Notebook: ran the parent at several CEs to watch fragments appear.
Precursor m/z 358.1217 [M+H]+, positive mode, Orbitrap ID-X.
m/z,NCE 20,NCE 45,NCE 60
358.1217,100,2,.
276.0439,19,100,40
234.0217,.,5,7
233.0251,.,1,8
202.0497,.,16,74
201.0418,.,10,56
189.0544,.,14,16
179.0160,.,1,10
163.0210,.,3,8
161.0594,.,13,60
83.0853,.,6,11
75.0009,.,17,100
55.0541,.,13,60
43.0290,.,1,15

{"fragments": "276.0439 C12H10N3O3S+, 83.0853 C6H11+, 55.0541 C4H7+", "formula": "C18H19N3O3S", "smiles": "COc1ccc2oc(=O)c(-c3nnc(NC4CCCCC4)s3)cc2c1"}
